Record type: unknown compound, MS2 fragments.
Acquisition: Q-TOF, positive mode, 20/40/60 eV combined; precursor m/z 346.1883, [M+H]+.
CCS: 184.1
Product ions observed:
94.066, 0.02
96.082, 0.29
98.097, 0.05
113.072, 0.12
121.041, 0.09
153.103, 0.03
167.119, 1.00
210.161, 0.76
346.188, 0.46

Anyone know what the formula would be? C17H23N5O3
Structure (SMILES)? CCN1CCN(C2CCN(Cc3nc(-c4ccoc4)no3)CC2)C1=O
